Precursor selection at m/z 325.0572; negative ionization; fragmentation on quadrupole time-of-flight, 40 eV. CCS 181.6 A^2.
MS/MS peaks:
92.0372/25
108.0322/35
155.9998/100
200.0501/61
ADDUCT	[M-H]-
FORMULA	C10H13F3N4O3S
SMILES	CN(C)S(=O)(=O)c1ccc(NC(=O)NCC(F)(F)F)nc1
